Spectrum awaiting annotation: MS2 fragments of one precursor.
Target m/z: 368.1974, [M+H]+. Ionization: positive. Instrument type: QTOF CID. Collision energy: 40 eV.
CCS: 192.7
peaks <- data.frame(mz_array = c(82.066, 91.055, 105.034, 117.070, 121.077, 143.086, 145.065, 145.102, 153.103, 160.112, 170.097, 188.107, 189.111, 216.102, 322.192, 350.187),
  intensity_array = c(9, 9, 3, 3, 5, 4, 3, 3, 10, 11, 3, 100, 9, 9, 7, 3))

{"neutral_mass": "367.1896", "precursor_ion": "C21H26N3O3+", "fragments": "322.192 C20H24N3O+, 216.102 C13H14NO2+, 188.107 C12H14NO+, 160.112 C11H14N+, 153.103 C8H13N2O+, 121.077 C7H9N2+, 91.055 C7H7+, 82.066 C5H8N+", "diagnostic_ions": "91.055 = benzyl/tropylium", "formula": "C21H25N3O3", "rdbe": "11", "groups": "amide; lactam; methoxy; benzene ring; pyridine", "smiles": "COCCc1ccnc(NC(=O)C(c2ccccc2)N2CCCCC2=O)c1"}
